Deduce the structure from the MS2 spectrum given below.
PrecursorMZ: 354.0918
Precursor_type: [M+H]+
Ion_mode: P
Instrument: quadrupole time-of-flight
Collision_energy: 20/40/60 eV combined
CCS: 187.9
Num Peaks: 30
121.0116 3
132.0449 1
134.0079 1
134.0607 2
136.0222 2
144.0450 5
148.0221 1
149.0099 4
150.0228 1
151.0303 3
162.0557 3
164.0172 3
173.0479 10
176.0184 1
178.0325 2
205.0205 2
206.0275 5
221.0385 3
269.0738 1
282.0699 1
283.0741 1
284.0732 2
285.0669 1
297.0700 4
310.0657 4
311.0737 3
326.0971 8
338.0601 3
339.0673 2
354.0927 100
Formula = C18H15N3O3S
Smiles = COc1cccc(Nc2nc(-c3ccc4c(c3)NC(=O)CO4)cs2)c1
